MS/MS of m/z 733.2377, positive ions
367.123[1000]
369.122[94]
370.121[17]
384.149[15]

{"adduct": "[2M+H]+", "formula": "C19H18N4O2S", "precursor_ion": "C38H37N8O4S2+", "rdbe": "13", "instrument": "Bruker timsTOF Pro 2", "collision_energy": "20 eV", "ccs": "267.1"}
